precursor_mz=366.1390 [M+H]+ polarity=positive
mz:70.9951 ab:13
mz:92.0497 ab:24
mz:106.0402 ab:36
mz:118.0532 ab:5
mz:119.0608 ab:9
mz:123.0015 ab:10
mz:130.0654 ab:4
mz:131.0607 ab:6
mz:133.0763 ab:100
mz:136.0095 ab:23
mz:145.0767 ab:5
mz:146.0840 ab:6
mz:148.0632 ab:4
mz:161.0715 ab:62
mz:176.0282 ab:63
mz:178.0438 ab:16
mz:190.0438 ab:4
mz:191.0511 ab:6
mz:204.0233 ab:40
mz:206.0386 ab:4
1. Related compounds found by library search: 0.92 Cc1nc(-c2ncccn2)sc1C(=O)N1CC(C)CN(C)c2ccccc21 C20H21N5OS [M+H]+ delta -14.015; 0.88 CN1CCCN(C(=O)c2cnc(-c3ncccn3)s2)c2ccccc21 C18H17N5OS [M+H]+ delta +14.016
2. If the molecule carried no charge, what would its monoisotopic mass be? 365.1310
3. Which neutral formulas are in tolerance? C13H18F3N5O4 (+1.7 ppm), C19H19N5OS (+1.9 ppm), C11H23F4N5S2 (-3.8 ppm), C15H25ClFN3O2S (-6.2 ppm), C18H18F3N3O2 (-9.3 ppm); 89 CHNOPSFCl formulas within 10 ppm
4. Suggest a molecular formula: C19H19N5OS
5. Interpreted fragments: 204.0233 C9H6N3OS+; 176.0282 C8H6N3S+; 161.0715 C9H9N2O+; 133.0763 C8H9N2+; 92.0497 C6H6N+
6. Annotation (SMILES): Cc1nc(-c2ncccn2)sc1C(=O)N1CCCN(C)c2ccccc21
7. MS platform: Bruker timsTOF Pro 2
8. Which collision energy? 60 eV
9. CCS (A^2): 182.3
